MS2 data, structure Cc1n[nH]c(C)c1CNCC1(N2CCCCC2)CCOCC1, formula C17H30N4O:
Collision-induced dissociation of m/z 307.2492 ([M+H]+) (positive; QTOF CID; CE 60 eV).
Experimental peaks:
68.050 : 105, 86.097 : 168, 97.065 : 51, 98.097 : 21, 109.076 : 999, 124.113 : 24, 136.112 : 23
Collision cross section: 171.4
